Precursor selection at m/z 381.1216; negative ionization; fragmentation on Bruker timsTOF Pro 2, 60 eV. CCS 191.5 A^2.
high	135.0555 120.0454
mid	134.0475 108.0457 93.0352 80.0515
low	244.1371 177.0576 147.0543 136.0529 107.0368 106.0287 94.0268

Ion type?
[M+Cl]-
Neutral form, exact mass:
346.1529
What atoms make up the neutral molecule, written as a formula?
C18H22N2O5
What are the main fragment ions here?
135.0555 C7H7N2O-; 120.0454 C7H6NO-; 108.0457 C6H6NO-; 93.0352 C6H5O-; 80.0515 C5H6N-
Translate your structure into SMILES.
CN1C(=O)COc2ccc(NC(=O)C3(C(=O)O)C(C)(C)C3(C)C)cc21
